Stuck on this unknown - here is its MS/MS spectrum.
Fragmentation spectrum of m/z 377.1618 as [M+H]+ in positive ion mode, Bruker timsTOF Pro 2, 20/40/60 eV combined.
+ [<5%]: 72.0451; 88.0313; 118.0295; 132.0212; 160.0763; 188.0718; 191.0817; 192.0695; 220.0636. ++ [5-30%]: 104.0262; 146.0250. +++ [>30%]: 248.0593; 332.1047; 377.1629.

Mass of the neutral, [M+H]+ basis: 377.1618 - 1.0073 = 376.1545 Da
Q: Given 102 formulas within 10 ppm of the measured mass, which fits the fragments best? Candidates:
C16H23F3N4OS +0.2 ppm, 90%
C14H25F4N2O3P +1.7 ppm, 87%
C21H20N4O3 +2.6 ppm, 100%
Formula C21H20N4O3 matches the most product ion signal (+2.6 ppm, 14 rings plus double bonds).
Reading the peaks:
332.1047 C19H14N3O3+, loss of dimethylamine or ethylamine (C2H7N)
248.0593 C15H8N2O2+, loss of C6H13N2O
220.0636 C14H8N2O+, loss of C7H13N2O2
192.0695 C13H8N2+, loss of C8H13N2O3
Which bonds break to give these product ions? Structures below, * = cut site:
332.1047 *C(=O)c1ccc(-c2noc(-c3ccc(C(=O)NC4CC4)cc3)n2)cc1
220.0636 *c1ccc(-c2noc(-c3ccc(*)cc3)n2)cc1
Structure: CN(C)C(=O)c1ccc(-c2noc(-c3ccc(C(=O)NC4CC4)cc3)n2)cc1 (C21H20N4O3).
